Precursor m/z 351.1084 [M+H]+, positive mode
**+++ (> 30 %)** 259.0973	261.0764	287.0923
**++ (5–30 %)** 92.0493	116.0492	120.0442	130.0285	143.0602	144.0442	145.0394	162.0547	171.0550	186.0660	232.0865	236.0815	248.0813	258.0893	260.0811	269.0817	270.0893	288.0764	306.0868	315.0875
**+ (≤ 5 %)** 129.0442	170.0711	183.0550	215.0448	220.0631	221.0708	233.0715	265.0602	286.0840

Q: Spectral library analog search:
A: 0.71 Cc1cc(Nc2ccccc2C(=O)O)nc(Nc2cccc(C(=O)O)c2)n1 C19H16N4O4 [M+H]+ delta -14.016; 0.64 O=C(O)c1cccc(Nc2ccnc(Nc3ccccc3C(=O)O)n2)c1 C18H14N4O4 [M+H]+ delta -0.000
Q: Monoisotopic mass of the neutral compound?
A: 350.1015
Q: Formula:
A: C18H14N4O4
Q: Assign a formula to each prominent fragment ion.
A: 287.0923 C17H11N4O+, 259.0973 C16H11N4+, 120.0442 C7H6NO+
Q: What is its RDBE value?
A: 14
Q: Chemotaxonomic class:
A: Benzoic acids and derivatives
Q: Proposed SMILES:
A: c1(Nc2cccc(C(=O)O)c2)nccc(Nc2ccccc2C(=O)O)n1
Q: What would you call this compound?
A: Bisanilinopyrimidine, 3q
Q: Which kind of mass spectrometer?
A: Orbitrap ID-X
Q: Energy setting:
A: NCE 60
